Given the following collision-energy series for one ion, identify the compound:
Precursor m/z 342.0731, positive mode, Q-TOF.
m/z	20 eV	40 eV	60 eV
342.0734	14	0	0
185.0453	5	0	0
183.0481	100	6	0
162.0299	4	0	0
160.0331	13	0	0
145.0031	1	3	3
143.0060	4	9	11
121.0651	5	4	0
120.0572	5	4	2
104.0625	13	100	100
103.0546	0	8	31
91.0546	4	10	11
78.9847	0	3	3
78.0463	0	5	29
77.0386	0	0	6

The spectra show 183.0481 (C9H11O2S+) as the strongest signal at low energy, with 104.0625 (C8H8+) taking its place at high energy.
ADDUCT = [M+H]+
FRAGMENTS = 183.0481 C9H11O2S+, 160.0331 C7H8ClFN+, 143.0060 C7H5ClF+, 104.0625 C8H8+, 103.0546 C8H7+, 91.0546 C7H7+, 78.0463 C6H6+
FORMULA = C16H17ClFNO2S
SMILES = CS(=O)(=O)CC(NCc1cc(F)ccc1Cl)c1ccccc1
